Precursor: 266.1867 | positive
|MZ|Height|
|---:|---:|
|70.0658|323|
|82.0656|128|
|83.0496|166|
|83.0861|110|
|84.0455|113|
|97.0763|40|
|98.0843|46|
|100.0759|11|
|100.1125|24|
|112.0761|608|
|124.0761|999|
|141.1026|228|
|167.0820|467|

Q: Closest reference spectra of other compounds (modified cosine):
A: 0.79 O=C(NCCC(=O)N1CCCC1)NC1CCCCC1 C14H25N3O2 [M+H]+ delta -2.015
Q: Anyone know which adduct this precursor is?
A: [M+H]+
Q: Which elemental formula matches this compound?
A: C14H23N3O2
Q: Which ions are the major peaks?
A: 167.0820 C8H11N2O2+, 141.1026 C7H13N2O+, 124.0761 C7H10NO+, 112.0761 C6H10NO+, 84.0455 C4H6NO+, 83.0496 C5H7O+, 82.0656 C5H8N+, 70.0658 C4H8N+
Q: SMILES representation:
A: Cc1nc(CCNC(=O)NC2CCCCC2)c(C)o1
Q: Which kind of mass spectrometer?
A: Bruker timsTOF Pro 2
Q: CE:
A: 40 eV
Q: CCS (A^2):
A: 168.3
